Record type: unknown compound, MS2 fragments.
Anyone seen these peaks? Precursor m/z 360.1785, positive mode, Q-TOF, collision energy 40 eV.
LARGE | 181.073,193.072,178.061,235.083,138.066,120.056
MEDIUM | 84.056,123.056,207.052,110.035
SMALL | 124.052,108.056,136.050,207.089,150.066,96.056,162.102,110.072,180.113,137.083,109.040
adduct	[M+H]+
precursor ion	C16H22N7O3+
formula	C16H21N7O3
rdbe	10
smiles	c12ncn(CCC(=O)Nc3ccnn3C(C)C)c1c(=O)n(C)c(=O)n2C
